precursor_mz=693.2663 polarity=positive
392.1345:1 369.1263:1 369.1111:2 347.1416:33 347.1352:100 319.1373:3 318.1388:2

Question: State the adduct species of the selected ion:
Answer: [2M+H]+
Question: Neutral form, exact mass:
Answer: 346.1291
Question: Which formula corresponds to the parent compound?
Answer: C17H14N8O
Question: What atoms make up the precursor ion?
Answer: C34H29N16O2+
Question: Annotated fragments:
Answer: 347.1352 C17H15N8O+
Question: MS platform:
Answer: Bruker timsTOF Pro 2
Question: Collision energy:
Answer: 20 eV
Question: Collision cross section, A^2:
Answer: 267.3
